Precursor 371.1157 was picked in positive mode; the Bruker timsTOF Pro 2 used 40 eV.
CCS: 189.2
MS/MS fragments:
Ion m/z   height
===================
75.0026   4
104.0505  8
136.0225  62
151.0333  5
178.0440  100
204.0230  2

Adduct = [M+H]+
Formula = C16H17F3N4OS
Fragments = 75.0026 C3HF2+
Smiles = O=C(Nc1nc(-c2ccccc2)ns1)NC1CCCC(C(F)(F)F)C1
